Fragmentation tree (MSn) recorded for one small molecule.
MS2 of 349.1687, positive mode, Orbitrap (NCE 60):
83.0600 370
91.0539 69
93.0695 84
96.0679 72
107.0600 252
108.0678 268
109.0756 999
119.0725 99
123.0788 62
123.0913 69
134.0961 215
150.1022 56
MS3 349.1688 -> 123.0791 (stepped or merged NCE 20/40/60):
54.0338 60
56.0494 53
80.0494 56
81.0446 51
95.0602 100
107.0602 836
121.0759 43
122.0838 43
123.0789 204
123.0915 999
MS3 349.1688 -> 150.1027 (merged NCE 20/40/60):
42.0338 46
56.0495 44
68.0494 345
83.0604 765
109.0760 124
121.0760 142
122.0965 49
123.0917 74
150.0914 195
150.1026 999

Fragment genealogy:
C17H25N4O2S+ -(C11H16NO2S)-> C6H9N3+
C17H25N4O2S+ -(C9H13NO2S)-> C8H12N3+
- State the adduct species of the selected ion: [M+H]+
- Which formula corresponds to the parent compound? C17H24N4O2S
- What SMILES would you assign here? Cc1ccc(S(=O)(=O)N2CCC(c3nccn3C)C2)cc1N(C)C
